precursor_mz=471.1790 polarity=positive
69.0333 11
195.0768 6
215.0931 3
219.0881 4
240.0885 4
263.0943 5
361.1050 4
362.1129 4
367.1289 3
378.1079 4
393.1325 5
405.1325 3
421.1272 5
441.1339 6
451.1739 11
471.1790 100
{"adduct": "[M+H]+", "formula": "C22H23FN6O5", "precursor_ion": "C22H24FN6O5+", "smiles": "COc1cc(Nc2ncc(F)c(Nc3ccc4c(n3)NC(=O)C(C)(C)O4)n2)cc(OC)c1OC", "instrument": "Orbitrap ID-X", "collision_energy": "stepped or merged NCE 20/45/60"}
